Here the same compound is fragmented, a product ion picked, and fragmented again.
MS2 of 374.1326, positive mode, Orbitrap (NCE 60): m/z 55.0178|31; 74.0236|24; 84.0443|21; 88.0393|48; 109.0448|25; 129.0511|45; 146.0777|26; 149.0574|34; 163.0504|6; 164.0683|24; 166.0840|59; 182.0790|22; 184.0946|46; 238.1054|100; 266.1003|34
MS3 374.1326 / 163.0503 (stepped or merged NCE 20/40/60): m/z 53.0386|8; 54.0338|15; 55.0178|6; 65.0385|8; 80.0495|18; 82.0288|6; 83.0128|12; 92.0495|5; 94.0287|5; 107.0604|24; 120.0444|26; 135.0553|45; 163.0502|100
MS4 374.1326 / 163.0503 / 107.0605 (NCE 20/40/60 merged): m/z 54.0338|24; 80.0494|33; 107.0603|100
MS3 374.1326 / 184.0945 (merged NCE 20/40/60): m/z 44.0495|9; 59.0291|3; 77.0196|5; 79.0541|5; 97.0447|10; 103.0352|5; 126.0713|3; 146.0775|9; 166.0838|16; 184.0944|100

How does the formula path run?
C16H19F3N3O4+, minus C8H12F3NO2 gives C8H7N2O2+, minus C2O2 gives C6H7N2+
C16H19F3N3O4+, minus C9H6N2O3 gives C7H13F3NO+
1. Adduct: [M+H]+
2. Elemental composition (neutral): C16H18F3N3O4
3. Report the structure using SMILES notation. o1nc(-c2ccoc2)nc1CCC(=O)N1CCCC(O)(C(F)(F)F)CC1
